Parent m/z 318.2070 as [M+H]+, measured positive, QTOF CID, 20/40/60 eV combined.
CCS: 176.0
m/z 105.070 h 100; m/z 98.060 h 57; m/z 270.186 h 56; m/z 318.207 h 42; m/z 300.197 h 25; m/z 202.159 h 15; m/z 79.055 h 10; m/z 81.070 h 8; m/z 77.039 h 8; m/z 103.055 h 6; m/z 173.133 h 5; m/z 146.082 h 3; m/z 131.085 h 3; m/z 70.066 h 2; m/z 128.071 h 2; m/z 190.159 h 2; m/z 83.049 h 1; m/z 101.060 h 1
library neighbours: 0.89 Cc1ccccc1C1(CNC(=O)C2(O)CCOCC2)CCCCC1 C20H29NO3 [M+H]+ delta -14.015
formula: C19H27NO3
groups: amide, alcohol, benzene ring
smiles: Cc1cccc(C2(CNC(=O)C3(O)CCOCC3)CCCC2)c1
